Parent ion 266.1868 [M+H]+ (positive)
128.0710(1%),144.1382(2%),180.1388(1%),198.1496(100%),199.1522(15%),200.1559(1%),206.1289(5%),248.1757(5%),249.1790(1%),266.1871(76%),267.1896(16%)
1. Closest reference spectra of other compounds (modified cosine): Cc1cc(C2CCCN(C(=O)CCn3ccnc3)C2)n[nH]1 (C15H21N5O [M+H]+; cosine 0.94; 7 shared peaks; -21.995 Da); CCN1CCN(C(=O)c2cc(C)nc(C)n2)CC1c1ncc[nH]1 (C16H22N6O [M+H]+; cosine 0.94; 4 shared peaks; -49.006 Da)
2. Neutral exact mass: 265.1790
3. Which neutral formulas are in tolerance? C14H23N3O2 (+1.9 ppm), C11H24FN3O3 (-2.4 ppm), C7H20FN9O (+7.7 ppm); 7 CHNOPSFCl formulas within 10 ppm
4. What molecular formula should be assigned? C14H23N3O2
5. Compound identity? 1-[2-(2-hydroxypropyl)piperidin-1-yl]-3-(1H-imidazol-1-yl)propan-1-one
6. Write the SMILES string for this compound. CC(O)CC1CCCCN1C(=O)CCn1ccnc1
7. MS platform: Bruker timsTOF Pro 2
8. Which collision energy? 20 eV
9. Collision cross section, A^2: 164.3
